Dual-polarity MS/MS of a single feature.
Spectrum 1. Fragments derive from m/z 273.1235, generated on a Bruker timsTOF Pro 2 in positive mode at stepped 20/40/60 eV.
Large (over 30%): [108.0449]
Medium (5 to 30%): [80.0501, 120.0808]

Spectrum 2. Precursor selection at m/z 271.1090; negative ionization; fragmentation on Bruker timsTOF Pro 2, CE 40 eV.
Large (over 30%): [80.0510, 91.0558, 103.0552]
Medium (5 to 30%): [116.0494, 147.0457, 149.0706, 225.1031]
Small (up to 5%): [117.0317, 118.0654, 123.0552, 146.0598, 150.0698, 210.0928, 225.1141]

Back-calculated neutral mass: 272.1162 from 273.1235 as [M+H]+; 272.1163 from 271.1090 as [M-H]-.
{"formula": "C15H16N2O3", "fragments": "from the [M+H]+ precursor, 120.0808 C8H10N+; 108.0449 C6H6NO+; 80.0501 C5H6N+", "name": "(2R)-2-[(1-methyl-1H-pyrrol-2-yl)formamido]-3-phenylpropanoic acid", "smiles": "Cn1cccc1C(=O)NC(Cc1ccccc1)C(=O)O"}
